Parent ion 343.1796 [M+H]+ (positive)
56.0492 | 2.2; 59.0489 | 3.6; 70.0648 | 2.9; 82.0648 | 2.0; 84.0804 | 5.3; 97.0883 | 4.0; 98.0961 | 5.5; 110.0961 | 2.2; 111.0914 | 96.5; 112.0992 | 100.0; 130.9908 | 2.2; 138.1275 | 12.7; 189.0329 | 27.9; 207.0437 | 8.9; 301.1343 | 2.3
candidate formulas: C13H28F2N4S2 (-0.1 ppm), C15H26N4O3S (-0.7 ppm), C16H19FN8 (+1.9 ppm), C10H21F3N8O2 (-4.8 ppm); 22 CHNOPSFCl formulas within 5 ppm
formula: C15H26N4O3S
fragments: 189.0329 C6H9N2O3S+, 112.0992 C6H12N2+, 111.0914 C6H11N2+
diagnostic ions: 70.0648 = pyrrolinium (proline/pyrrolidine immonium)
smiles: COCCn1cc(S(=O)(=O)N2CC(N3CCCC3)CC2C)cn1
instrument: Orbitrap ID-X
collision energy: 45% (normalized)
